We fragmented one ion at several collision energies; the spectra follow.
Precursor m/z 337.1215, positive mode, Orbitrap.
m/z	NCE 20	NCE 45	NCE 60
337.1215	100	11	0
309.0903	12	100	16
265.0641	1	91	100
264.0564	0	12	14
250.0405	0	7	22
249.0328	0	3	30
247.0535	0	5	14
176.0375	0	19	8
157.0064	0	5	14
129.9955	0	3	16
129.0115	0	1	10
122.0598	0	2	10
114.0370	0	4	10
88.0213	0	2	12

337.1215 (C16H21N2O4S+) dominates at low energy and 265.0641 (C12H13N2O3S+) at high energy.
adduct: [M+H]+
fragments: 309.0903 C14H17N2O4S+, 265.0641 C12H13N2O3S+, 264.0564 C12H12N2O3S+, 247.0535 C12H11N2O2S+
formula: C16H20N2O4S
smiles: CCOC(=O)c1sc(=Nc2ccc(OC)cc2)n(CCO)c1C
